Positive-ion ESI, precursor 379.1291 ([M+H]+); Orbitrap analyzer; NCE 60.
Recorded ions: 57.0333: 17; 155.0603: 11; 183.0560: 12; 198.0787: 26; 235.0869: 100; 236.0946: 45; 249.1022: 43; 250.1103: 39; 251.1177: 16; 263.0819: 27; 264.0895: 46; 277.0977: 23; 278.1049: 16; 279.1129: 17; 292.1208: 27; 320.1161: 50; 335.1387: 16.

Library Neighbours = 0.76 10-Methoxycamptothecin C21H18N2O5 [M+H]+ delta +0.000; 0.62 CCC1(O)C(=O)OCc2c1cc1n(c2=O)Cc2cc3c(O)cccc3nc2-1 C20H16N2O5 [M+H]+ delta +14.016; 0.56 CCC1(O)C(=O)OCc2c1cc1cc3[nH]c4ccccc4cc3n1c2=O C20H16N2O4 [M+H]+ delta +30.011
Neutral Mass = 378.1216
Candidate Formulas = C21H18N2O5 (+0.7 ppm), C9H21F3N8OS2 (-3.6 ppm), C14H20F6N2OS (+4.7 ppm); 66 CHNOPSFCl formulas within 5 ppm
Formula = C21H18N2O5
Fragments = 320.1161 C19H16N2O3+, 264.0895 C16H12N2O2+, 235.0869 C15H11N2O+
Class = Camptothecins
Np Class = Alkaloids / Tryptophan alkaloids
Smiles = CCC1(O)C(=O)OCc2c1cc1n(c2=O)Cc2cc3c(OC)cccc3nc2-1
Name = 9-Methoxycamptothecin
Reported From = Nothapodytes nimmoniana, Ophiorrhiza pumila and 3 more
